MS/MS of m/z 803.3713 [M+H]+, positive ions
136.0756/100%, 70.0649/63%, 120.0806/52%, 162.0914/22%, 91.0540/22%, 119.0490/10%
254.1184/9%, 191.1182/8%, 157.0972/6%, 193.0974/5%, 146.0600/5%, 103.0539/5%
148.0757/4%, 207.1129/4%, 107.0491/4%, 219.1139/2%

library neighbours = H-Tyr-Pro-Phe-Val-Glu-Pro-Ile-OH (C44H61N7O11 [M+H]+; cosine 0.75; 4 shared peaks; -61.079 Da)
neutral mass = 802.3650
formula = C40H50N8O10
diagnostic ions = 136.0756 = tyrosine immonium, 120.0806 = phenylalanine immonium, 91.0540 = benzyl/tropylium, 70.0649 = pyrrolinium (proline/pyrrolidine immonium)
smiles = CC(NC(=O)C(N)Cc1ccc(O)cc1)C(=O)NC(Cc1ccccc1)C(=O)NCC(=O)NC(Cc1ccc(O)cc1)C(=O)N1CCCC1C(=O)NC(CO)C(N)=O
name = Dermorphin
instrument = Orbitrap ID-X
collision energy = 60% (normalized)
